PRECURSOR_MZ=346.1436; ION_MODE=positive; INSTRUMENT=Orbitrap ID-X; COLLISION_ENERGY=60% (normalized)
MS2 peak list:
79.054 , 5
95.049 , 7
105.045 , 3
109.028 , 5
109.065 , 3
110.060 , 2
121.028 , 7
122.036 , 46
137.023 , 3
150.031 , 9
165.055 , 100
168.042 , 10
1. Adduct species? [M+H]+
2. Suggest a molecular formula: C22H19NO3
3. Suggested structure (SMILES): COc1cccc(C(=O)Nc2ccc3c(c2)Cc2ccccc2-3)c1OC
